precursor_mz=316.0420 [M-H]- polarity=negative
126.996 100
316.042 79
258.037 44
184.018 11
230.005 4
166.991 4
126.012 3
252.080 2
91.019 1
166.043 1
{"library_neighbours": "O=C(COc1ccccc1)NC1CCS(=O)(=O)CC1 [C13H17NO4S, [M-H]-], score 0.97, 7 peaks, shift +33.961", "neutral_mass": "317.0489", "candidate_formulas": "C13H16ClNO4S (+1.3 ppm), C9H6F3N7O3 (+2.7 ppm), C9H14F3N3O2S2 (+4.2 ppm); 74 CHNOPSFCl formulas within 10 ppm", "formula": "C13H16ClNO4S", "precursor_ion": "C13H15ClNO4S-", "smiles": "O=C(COc1ccc(Cl)cc1)NC1CCS(=O)(=O)CC1", "name": "2-(4-chlorophenoxy)-N-(1,1-dioxo-1lambda6-thian-4-yl)acetamide", "instrument": "Bruker timsTOF Pro 2", "collision_energy": "stepped 20/40/60 eV", "ccs": "170.8"}
